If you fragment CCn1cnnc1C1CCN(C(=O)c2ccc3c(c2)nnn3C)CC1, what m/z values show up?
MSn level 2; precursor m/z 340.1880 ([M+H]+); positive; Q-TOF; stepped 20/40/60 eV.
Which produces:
77.0393   6 (C6H5+); 78.0346   5 (C5H4N+); 82.0659   2 (C5H8N+); 91.0185   2 (C6H3O+); 104.0501   52; 105.0342   4 (C7H5O+); 117.0216   18; 132.0450   73; 160.0510   81 (C8H6N3O+); 179.1296   6 (C9H15N4+); 207.1247   3 (C10H15N4O+); 340.1888   100 (C17H22N7O+)
CCS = 185.2
